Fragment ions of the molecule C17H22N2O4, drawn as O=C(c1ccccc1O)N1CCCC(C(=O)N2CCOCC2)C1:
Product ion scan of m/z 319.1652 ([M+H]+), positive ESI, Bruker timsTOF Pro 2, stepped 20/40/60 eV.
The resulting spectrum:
strong (>30%): 121.0290 199.1449 319.1658
medium (5-30%): 84.0811 88.0759 112.0762 232.0974
Ion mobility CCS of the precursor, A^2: 173.1
